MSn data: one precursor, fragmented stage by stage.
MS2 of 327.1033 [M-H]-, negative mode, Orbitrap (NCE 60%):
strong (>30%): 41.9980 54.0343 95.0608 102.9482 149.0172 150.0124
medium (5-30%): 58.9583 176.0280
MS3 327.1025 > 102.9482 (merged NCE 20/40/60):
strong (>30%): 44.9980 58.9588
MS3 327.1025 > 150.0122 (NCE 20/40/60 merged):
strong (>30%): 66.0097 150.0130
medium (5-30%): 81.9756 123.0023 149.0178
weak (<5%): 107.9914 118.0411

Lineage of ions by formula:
C15H15N6OS- -(C9H11N3O)-> C6H4N3S-
MolecularFormula: C15H16N6OS
Write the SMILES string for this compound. Cc1cc(C(=O)NC2CN(c3ncnc4ccsc34)C2)n(C)n1
